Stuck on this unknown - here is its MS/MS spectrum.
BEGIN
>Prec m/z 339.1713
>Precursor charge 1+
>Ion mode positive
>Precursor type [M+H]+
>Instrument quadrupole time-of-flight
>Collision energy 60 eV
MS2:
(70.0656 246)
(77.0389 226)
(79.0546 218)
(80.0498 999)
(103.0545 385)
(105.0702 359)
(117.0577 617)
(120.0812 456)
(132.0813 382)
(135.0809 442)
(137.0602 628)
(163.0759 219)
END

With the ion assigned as [M+H]+, the free molecule has mass 339.1713 - 1.0073 = 338.1640.
Neutral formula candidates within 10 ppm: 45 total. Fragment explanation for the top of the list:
C17H23FN2O4 -0.5 ppm, 100%
C20H22N2O3 +2.9 ppm, 100%
C14H23N6O2P +6.0 ppm, 100%
C17H26N2O3S -7.1 ppm, 100%
Equal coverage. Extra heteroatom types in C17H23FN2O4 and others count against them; C20H22N2O3 stands (+2.9 ppm, RDBE 11).
Fragment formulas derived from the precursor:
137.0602 C8H9O2+, loss of C12H14N2O
135.0809 C9H11O+, loss of C11H12N2O2
132.0813 C9H10N+, loss of C11H13NO3
120.0812 C8H10N+, loss of C12H13NO3
117.0577 C8H7N+, loss of C12H16NO3
105.0702 C8H9+, loss of C12H14N2O3
103.0545 C8H7+, loss of C12H16N2O3
80.0498 C5H6N+, loss of C15H17NO3
70.0656 C4H8N+, loss of C16H15NO3; pyrrolinium (proline/pyrrolidine immonium)
These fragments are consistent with 2-[1-(7-methoxy-3,4-dihydro-2H-1-benzopyran-3-carbonyl)pyrrolidin-2-yl]pyridine, C20H22N2O3 (c1cccc(C2CCCN2C(=O)C2COc3cc(OC)ccc3C2)n1).
